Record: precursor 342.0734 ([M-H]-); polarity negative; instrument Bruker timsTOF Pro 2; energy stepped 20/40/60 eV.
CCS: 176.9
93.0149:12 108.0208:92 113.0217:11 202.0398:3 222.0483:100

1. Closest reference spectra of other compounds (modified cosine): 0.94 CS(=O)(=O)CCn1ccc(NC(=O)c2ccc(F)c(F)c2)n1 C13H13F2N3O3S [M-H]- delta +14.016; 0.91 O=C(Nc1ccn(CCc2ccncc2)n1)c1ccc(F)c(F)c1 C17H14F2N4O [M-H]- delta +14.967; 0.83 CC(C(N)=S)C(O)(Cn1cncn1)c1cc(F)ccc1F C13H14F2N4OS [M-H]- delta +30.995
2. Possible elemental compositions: C14H15F2N3O3S (+1.3 ppm), C17H17N3OS2 (-1.8 ppm), C16H14ClN5O2 (-8.5 ppm); 92 CHNOPSFCl formulas within 10 ppm
3. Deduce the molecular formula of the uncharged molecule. C14H15F2N3O3S
4. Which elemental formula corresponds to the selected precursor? C14H14F2N3O3S-
5. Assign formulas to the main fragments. 222.0483 C10H6F2N3O-, 113.0217 C6H3F2-, 108.0208 C4H2N3O-, 93.0149 C6H2F-
6. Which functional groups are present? amide; sulfone; benzene ring; pyrazole; aryl fluoride
7. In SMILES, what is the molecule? CCS(=O)(=O)CCn1ccc(NC(=O)c2cc(F)ccc2F)n1
